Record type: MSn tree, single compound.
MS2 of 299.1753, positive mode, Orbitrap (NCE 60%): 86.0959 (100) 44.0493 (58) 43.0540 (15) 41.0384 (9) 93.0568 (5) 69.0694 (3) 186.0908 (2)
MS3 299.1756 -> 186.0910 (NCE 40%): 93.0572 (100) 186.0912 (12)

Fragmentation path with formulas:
C18H23N2O2+ -(C6H11NO)-> C12H12NO+
Q: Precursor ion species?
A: [M+H]+
Q: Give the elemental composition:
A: C18H22N2O2
Q: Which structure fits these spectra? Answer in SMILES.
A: CC(C)CC(N)C(=O)Nc1ccc(Oc2ccccc2)cc1
